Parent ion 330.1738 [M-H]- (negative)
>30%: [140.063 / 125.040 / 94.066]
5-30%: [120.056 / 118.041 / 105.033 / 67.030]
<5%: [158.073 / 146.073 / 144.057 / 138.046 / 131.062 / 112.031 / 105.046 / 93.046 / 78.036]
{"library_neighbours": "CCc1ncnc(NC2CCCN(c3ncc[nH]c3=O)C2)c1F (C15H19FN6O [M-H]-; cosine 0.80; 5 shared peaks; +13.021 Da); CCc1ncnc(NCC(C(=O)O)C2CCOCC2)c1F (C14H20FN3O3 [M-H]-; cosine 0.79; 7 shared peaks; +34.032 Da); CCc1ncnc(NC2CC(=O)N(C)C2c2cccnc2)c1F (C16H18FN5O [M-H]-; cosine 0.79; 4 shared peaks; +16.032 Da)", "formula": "C17H22FN5O", "fragments": "158.073 C9H8N3-, 146.073 C8H8N3-, 140.063 C6H7FN3-, 138.046 C6H5FN3-, 120.056 C6H6N3-, 118.041 C6H4N3-, 93.046 C5H5N2-, 67.030 C3H3N2-", "groups": "pyrazole; pyrimidine; aryl fluoride", "smiles": "CCc1ncnc(NC2CCOC2c2ccnn2CC2CC2)c1F", "instrument": "Bruker timsTOF Pro 2", "collision_energy": "60 eV", "ccs": "178.2"}
